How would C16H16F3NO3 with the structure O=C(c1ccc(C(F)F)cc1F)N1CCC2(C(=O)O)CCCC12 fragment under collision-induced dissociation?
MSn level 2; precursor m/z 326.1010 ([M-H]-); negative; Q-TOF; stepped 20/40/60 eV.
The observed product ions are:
326.102 53 C16H15F3NO3-
282.112 24 C15H15F3NO-
145.027 100 C7H4F3-
125.021 70 C7H3F2-
105.015 21
85.009 6
